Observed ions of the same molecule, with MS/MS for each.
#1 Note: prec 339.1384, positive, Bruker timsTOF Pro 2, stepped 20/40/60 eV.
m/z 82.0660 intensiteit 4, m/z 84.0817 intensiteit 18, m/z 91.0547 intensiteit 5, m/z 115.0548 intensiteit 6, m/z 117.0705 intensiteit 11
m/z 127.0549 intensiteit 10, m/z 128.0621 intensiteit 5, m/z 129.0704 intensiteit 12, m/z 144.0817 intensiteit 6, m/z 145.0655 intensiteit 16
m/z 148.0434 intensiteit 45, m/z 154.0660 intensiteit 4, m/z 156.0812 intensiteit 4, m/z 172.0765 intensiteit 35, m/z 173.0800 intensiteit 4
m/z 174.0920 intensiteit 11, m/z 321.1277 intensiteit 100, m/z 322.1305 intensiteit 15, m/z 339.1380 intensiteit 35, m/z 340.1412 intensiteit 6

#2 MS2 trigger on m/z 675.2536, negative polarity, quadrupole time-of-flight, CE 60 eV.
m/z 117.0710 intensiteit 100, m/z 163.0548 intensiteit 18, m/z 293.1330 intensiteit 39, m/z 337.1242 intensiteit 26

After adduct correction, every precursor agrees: 338.1311 from 339.1384 as [M+H]+, 338.1304 from 675.2536 as [2M-H]-.
{"formula": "C16H22N2O4S", "fragments": "from the [2M-H]- precursor, 293.1330 C15H21N2O2S-, 163.0548 C5H11N2O2S-, 117.0710 C9H9-", "smiles": "CC1CCN(S(=O)(=O)N2CC(C(=O)O)C(c3ccccc3)C2)C1"}
